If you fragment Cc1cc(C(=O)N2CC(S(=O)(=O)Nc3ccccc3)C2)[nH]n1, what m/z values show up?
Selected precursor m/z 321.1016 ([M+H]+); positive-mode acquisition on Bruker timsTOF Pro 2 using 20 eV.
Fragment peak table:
peak_mz, RelativeIntensity, ion
106.0656, 46, 
109.0401, 999, C5H5N2O+
126.0665, 48, C5H8N3O+
132.0811, 341, 
164.0825, 95, C8H10N3O+
213.0698, 120, C9H13N2O2S+
257.1405, 38, 
321.1019, 503, C14H17N4O3S+
CCS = 174.6
